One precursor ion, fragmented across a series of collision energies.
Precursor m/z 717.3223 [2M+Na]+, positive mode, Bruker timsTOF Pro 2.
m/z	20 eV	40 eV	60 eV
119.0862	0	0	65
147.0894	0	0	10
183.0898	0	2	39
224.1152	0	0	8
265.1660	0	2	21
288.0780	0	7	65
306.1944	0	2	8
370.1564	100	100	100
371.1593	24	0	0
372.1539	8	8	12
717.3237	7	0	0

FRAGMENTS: 288.0780 C12H15N3NaO2S+; 119.0862 C9H11+
FORMULA: C18H25N3O2S
NAME: 4-cyclohexyl-3-[(3,5-dimethylphenyl)methanesulfonyl]-5-methyl-4H-1,2,4-triazole
SMILES: Cc1cc(C)cc(CS(=O)(=O)c2nnc(C)n2C2CCCCC2)c1
